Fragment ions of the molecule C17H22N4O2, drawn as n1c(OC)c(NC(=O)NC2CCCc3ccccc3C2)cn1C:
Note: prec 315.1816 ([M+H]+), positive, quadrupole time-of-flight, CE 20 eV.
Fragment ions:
low abundance (≤ 5 %): 117.0702 [C9H9+] 162.1284 [C11H16N+] | less abundant (5–30 %): 128.0820 [C5H10N3O+] 154.0614 [C6H8N3O2+] 171.0881 [C6H11N4O2+] | abundant (> 30 %): 145.1015 [C11H13+] 315.1821 [C17H23N4O2+]
